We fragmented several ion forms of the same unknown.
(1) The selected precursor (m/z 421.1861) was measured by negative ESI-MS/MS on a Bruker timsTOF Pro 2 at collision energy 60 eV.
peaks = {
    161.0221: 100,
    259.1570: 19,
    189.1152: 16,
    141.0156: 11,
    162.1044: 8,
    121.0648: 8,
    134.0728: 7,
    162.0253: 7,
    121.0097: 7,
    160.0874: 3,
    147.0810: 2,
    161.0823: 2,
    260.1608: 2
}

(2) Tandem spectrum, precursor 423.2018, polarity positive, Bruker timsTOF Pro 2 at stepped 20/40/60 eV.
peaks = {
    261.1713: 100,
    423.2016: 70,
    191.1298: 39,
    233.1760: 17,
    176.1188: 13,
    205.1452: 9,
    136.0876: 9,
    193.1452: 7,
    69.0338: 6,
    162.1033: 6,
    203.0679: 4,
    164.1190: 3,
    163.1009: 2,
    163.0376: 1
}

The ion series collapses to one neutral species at 422.1934 from 421.1861 as [M-H]-, 422.1945 from 423.2018 as [M+H]+.
{"formula": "C21H25F3N4O2", "fragments": "from the [M+H]+ precursor, 261.1713 C14H21N4O+; 233.1760 C13H21N4+; 205.1452 C11H17N4+; 193.1452 C10H17N4+; 176.1188 C10H14N3+", "smiles": "CC(C)(Oc1ccc(C(F)(F)F)cc1)C(=O)N1CCCC(c2n[nH]c(C3CC3)n2)C1", "name": "1-[3-(5-cyclopropyl-1H-1,2,4-triazol-3-yl)piperidin-1-yl]-2-methyl-2-[4-(trifluoromethyl)phenoxy]propan-1-one"}
